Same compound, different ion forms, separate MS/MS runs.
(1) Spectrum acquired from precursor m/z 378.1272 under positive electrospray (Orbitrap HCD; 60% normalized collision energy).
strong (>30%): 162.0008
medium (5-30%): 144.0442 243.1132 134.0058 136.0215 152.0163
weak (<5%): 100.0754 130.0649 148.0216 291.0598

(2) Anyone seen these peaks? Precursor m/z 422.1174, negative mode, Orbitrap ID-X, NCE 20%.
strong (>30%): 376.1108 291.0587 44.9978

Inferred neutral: 377.1199 from 378.1272 as [M+H]+, 377.1192 from 422.1174 as [M+HCOO]-
Formula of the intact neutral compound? C21H19N3O2S
Can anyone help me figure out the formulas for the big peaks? from the [M+H]+ precursor, 243.1132 C14H15N2O2+, 162.0008 C8H4NOS+, 144.0442 C9H6NO+, 136.0215 C7H6NS+, 134.0058 C7H4NS+
What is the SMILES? CC(C)NC(=O)Cn1cc(C(=O)c2cc3cccnc3s2)c2ccccc21
